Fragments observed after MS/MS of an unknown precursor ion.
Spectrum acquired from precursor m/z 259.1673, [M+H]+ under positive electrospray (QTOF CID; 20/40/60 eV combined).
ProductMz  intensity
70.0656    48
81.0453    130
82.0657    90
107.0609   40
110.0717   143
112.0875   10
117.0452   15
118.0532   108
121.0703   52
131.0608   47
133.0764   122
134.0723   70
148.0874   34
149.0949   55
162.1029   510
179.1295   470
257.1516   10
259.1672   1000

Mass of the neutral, [M+H]+ basis: 259.1673 - 1.0073 = 258.1600 Da
Q: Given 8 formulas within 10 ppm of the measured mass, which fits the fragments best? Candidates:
C10H19FN6O -1.6 ppm, 60%
C13H18N6 +2.8 ppm, 97%
C12H23ClN4 -4.3 ppm, 22%
C7H20F2N6O2 -6.0 ppm, 3%
C12H22N2O4 +8.0 ppm, 14%
best_formula=C13H18N6 ppm_error=+2.8 rdbe=8
Proposed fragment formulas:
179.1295 C9H15N4+, loss of C4H4N2
162.1029 C9H12N3+, loss of C4H7N3
133.0764 C8H9N2+, loss of C5H10N4
110.0717 C5H8N3+, loss of C8H11N3
81.0453 C4H5N2+, loss of C9H14N4
Here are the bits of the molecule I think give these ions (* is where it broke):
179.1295 *C1CCCN1Cc1n[nH]c(CC)n1
162.1029 *CN1CCCC1c1ncccn1
133.0764 *CCCC(*)c1ncccn1
110.0717 *Cc1n[nH]c(CC)n1
The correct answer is 2-{1-[(5-ethyl-1H-1,2,4-triazol-3-yl)methyl]pyrrolidin-2-yl}pyrimidine, C13H18N6, SMILES CCc1nc(CN2CCCC2c2ncccn2)n[nH]1.
The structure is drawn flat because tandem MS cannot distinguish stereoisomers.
